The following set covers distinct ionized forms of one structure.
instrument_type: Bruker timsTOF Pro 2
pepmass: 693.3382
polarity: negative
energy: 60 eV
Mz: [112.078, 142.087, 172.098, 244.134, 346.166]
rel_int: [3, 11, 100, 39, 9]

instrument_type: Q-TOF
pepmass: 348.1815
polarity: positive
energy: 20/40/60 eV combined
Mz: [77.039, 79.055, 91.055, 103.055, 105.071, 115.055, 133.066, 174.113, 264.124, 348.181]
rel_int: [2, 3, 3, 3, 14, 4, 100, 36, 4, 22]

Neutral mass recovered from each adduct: 347.1727 from 693.3382 as [2M-H]-, 347.1742 from 348.1815 as [M+H]+.
What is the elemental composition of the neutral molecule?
C19H25NO5
What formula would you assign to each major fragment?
from the [2M-H]- precursor, 346.166 C19H24NO5-; 244.134 C15H18NO2-; 172.098 C8H14NO3-; 142.087 C7H12NO2-; 112.078 C6H10NO-
Structure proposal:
N(CCC(=O)O)(C(=O)CC1OCCc2ccccc21)C1CCOCC1
